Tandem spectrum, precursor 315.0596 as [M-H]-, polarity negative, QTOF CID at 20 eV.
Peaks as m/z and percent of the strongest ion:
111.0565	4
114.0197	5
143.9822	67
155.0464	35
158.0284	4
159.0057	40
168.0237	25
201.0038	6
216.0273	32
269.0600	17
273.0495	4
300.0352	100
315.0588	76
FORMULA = C11H16N4O3S2
SMILES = CSc1sc(NC(=O)CNC(=O)CNC(C)=O)nc1C
